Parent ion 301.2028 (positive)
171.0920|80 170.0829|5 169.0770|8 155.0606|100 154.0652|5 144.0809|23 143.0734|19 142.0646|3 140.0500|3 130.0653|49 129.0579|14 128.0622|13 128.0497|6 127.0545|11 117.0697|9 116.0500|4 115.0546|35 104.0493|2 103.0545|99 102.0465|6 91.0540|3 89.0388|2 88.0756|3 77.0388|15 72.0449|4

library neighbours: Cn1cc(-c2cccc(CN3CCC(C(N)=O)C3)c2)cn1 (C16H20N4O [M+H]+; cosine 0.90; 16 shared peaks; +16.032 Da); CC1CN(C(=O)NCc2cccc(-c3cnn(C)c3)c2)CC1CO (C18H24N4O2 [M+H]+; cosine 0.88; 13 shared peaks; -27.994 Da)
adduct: [M+H]+
formula: C17H24N4O
precursor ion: C17H25N4O+
rdbe: 8
smiles: CC(CC(=O)N(C)C)NCc1cccc(-c2cnn(C)c2)c1
instrument: Bruker timsTOF Pro 2
collision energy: 60 eV
ccs: 179.6
